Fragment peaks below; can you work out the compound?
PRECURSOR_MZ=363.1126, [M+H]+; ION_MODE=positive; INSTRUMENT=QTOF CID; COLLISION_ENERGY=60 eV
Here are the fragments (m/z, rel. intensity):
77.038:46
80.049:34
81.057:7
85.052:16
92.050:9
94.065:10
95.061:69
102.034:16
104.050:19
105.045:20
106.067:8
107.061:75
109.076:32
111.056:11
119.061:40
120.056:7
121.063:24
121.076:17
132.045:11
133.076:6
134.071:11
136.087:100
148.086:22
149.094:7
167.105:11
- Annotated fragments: 136.087 C7H10N3+; 119.061 C7H7N2+; 107.061 C6H7N2+; 95.061 C5H7N2+; 77.038 C6H5+
- Based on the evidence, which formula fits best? C16H18N4O4S
- Double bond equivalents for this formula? 10
- Groups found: sulfonamide, benzene ring, pyrazole
- What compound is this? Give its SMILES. Cn1cc(C2OCCC2NS(=O)(=O)Cc2noc3ccccc23)cn1
